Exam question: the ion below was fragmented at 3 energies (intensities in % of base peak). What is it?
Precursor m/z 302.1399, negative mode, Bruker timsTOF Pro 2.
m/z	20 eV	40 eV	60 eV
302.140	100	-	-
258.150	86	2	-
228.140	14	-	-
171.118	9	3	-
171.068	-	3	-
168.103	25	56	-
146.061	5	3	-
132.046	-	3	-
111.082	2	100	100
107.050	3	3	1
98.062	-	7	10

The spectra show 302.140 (C17H20NO4-) as the strongest signal at low energy, with 111.082 (C7H11O-) taking its place at high energy.
- Which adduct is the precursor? [M-H]-
- What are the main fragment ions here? 258.150 C16H20NO2-, 228.140 C15H18NO-, 168.103 C9H14NO2-, 111.082 C7H11O-, 98.062 C5H8NO-
- Formula: C17H21NO4
- Structure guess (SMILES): C=C(C)C1OCCC1C(=O)N(C)Cc1ccc(C(=O)O)cc1
